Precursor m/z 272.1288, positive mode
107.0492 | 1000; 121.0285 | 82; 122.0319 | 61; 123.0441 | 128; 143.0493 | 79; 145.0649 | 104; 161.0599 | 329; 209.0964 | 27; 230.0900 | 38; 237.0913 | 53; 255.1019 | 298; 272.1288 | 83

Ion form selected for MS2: [M+H]+. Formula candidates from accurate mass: C9H17N7OS (0.0 ppm), C9H23ClN3O2P (-0.4 ppm), C11H20F3NOS (-0.9 ppm), C16H17NO3 (+2.5 ppm); 10 CHNOPSFCl formulas within 5 ppm. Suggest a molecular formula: C16H17NO3. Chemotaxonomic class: Isoquinolines and derivatives / Benzylisoquinolines. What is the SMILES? Oc1ccc(CC2NCCc3cc(O)c(O)cc32)cc1. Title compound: Norcoclaurine. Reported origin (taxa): Gnetum parvifolium, Nelumbo nucifera, Gnetum montanum, Aconitum triphyllum and others. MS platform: Orbitrap ID-X. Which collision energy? NCE 30%.
